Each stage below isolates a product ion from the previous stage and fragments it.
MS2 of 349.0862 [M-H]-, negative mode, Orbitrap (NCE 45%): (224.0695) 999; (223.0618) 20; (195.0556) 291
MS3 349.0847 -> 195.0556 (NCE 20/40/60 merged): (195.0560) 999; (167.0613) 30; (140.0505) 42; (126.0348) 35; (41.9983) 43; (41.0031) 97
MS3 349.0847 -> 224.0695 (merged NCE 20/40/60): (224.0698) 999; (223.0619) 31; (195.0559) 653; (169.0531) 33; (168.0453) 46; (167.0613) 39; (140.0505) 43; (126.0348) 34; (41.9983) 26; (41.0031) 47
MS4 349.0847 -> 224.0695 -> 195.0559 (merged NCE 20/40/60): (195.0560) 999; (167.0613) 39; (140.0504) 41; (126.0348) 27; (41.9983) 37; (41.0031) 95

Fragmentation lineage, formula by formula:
C19H14ClN4O- -(C7H7ClN2)-> C12H7N2O-
C19H14ClN4O- -(C7H6Cl)-> C12H8N4O- -(HN2)-> C12H7N2O-
1. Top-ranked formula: C19H15ClN4O
2. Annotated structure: c1cc(-c2ccc3c(N)n[nH]c3c2)cn(Cc2cccc(Cl)c2)c1=O
